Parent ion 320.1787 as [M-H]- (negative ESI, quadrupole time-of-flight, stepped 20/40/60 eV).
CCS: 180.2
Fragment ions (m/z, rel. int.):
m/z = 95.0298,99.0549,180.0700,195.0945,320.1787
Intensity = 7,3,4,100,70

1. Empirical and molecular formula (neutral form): C17H24FN3O2
2. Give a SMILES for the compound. CC(NC(=O)CNC(=O)CN1CCCC1C)c1ccc(F)cc1
